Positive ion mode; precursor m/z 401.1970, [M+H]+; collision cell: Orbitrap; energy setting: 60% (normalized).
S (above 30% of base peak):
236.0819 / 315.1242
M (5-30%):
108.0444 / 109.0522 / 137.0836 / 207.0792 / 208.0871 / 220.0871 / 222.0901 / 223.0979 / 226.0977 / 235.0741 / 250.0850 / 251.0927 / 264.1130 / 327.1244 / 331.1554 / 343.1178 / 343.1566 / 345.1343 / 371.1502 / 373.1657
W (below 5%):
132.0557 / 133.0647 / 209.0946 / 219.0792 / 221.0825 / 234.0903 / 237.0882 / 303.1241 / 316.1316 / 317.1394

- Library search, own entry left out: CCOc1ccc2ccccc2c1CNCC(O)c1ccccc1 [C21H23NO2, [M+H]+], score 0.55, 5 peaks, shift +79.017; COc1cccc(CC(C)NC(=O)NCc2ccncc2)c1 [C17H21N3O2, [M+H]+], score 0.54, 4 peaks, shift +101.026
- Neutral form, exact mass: 400.1899
- Candidate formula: C24H24N4O2
- The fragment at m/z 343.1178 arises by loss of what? C4H10
- Top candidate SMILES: CCOc1ccc(Nc2nc3ccccc3nc2Nc2ccc(OCC)cc2)cc1
